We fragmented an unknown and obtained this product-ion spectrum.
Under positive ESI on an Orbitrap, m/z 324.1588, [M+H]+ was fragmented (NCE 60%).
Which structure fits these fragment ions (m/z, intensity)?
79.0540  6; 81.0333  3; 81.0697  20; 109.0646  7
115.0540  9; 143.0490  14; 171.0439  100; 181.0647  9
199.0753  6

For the [M+H]+ case the neutral comes to 324.1588 - 1.0073 = 323.1515 Da.
Even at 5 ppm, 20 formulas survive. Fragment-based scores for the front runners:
C14H22N5O2P +1.3 ppm, 95%
C20H21NO3 -1.9 ppm, 100%
C13H18FN7O2 +2.9 ppm, 95%
Best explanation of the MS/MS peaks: C20H21NO3 (-1.9 ppm, RDBE 11).
Breaking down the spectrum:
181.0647 C13H9O+, loss of C7H13NO2
171.0439 C11H7O2+, loss of C9H15NO
143.0490 C10H7O+, loss of C10H15NO2
115.0540 C9H7+, loss of C11H15NO3
81.0697 C6H9+, loss of C14H13NO3
Identified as CCOc1ccc2ccccc2c1C(=O)NC(C)Cc1ccoc1 (molecular formula C20H21NO3).
